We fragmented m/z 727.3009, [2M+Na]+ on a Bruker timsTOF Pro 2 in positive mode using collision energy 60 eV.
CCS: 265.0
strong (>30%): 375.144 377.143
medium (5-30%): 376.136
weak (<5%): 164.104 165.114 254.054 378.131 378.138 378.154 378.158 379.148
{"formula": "C18H25ClN2O3", "fragments": "375.144 C18H25ClN2NaO3+", "smiles": "COCC(NC(=O)N1CCOCC2(CCC2)C1)c1ccc(Cl)cc1"}
